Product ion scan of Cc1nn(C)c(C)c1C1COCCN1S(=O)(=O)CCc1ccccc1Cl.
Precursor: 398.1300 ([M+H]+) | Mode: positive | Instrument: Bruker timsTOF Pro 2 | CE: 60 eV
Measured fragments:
>30%: 103.055 [C8H7+] 122.073 136.088 137.104 139.032
5-30%: 77.039 [C6H5+] 82.066 109.077 [C6H9N2+] 111.092 [C6H11N2+] 121.077 [C7H9N2+] 150.103 [C8H12N3+] 180.114 [C9H14N3O+]
